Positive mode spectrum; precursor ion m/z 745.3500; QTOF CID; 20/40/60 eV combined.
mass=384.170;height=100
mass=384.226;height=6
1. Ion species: [2M+Na]+
2. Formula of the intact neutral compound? C19H24FN3O3
